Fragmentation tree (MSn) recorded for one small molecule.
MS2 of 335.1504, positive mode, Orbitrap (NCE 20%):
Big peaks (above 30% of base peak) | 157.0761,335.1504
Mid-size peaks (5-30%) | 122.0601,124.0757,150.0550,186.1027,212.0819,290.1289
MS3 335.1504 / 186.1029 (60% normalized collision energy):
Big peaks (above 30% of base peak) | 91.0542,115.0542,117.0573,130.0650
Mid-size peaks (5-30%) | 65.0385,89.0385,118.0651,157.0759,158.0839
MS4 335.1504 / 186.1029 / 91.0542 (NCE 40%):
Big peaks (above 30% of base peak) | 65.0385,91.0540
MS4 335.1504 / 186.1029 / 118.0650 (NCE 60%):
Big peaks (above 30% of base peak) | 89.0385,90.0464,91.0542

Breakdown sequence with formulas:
C19H19N4O2+, minus C8H7NO2 gives C11H12N3+, minus C4H5N3 gives C7H7+
C19H19N4O2+, minus C8H7NO2 gives C11H12N3+, minus C3H4N2 gives C8H8N+
What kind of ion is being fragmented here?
[M+H-H2O]+
So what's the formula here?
C19H20N4O3
Give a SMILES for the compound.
O=C(NCC(O)c1ccc(-n2cccn2)cc1)c1noc2c1CCCC2
